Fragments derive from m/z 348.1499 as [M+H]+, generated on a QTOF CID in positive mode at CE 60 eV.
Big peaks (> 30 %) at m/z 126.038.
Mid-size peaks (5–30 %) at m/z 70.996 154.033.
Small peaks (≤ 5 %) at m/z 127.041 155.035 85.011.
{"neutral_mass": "347.1416", "precursor_ion": "C16H22N5O2S+", "fragments": "154.033 C7H8NOS+, 126.038 C6H8NS+", "formula": "C16H21N5O2S", "rdbe": "9", "groups": "amide; methoxy; piperazine; thiazole; pyrimidine", "smiles": "CCc1nc(C)c(C(=O)N2CCN(c3nccc(OC)n3)CC2)s1", "name": "2-[4-(2-ethyl-4-methyl-1,3-thiazole-5-carbonyl)piperazin-1-yl]-4-methoxypyrimidine"}
